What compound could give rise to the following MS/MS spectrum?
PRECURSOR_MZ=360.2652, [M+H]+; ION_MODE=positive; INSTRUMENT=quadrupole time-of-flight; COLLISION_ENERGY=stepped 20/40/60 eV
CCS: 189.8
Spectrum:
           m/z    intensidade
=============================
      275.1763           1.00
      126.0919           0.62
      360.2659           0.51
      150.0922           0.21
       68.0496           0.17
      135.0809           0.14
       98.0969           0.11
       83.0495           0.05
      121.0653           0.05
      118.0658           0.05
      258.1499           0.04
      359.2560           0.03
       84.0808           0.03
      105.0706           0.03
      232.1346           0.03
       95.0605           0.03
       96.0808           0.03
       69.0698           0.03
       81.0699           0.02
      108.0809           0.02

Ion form [M+H]+; neutral M computed as 360.2652 - 1.0073 = 359.2579.
Searched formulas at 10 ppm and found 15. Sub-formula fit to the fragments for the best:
C14H33N9S -0.1 ppm, 57%
C21H33N3O2 +1.8 ppm, 99%
C16H34ClN7 +4.2 ppm, 72%
C14H30FN9O +6.1 ppm, 97%
Equal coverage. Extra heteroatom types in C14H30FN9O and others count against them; C21H33N3O2 stands (+1.8 ppm, RDBE 7).
Sub-formulas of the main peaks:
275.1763 C16H23N2O2+, loss of piperidine (C5H11N)
150.0922 C9H12NO+, loss of C12H22N2O
135.0809 C9H11O+, loss of C12H23N3O
126.0919 C7H12NO+, loss of C14H22N2O
68.0496 C4H6N+, loss of C17H28N2O2
Substructure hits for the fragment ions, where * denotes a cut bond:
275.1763 *C(CNC(=O)C(C)C1CCNC1)c1ccccc1OC
150.0922 *NCC(*)c1ccccc1OC
135.0809 *CC(*)c1ccccc1OC
126.0919 *C(=O)C(C)C1CCNC1
Structure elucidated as COc1ccccc1C(CNC(=O)C(C)C1CCNC1)N1CCCCC1; its formula is C21H33N3O2.
